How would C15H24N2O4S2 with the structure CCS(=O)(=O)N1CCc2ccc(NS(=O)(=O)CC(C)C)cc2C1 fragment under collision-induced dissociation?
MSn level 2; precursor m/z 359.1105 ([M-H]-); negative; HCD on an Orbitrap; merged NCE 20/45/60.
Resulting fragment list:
#1 359.1103=100
#2 238.0774=34
#3 93.0009=26
#4 265.1007=24
#5 63.9619=7
#6 239.0858=6
#7 145.0764=3
#8 144.0686=2
#9 121.0322=2
#10 118.0655=2
